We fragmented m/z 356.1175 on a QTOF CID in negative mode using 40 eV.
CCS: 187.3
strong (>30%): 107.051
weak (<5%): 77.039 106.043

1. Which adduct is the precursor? [M+HCOO]-
2. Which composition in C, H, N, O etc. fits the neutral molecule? C15H21NO4S
3. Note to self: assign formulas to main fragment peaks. 107.051 C7H7O-
4. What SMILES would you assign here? C1CC(CC(=O)NCCOc2ccc(C)cc2)CS1(=O)=O
